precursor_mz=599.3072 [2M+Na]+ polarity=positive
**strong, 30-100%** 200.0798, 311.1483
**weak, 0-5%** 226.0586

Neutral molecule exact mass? 288.1586. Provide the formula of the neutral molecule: C15H20N4O2. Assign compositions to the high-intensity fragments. 311.1483 C15H20N4NaO2+; 200.0798 C9H11N3NaO+. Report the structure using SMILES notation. CC1(NC(=O)Nc2ncccc2OCCCC#N)CCC1. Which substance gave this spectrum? 1-[3-(3-cyanopropoxy)pyridin-2-yl]-3-(1-methylcyclobutyl)urea. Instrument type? Bruker timsTOF Pro 2. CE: stepped 20/40/60 eV. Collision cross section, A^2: 247.0.
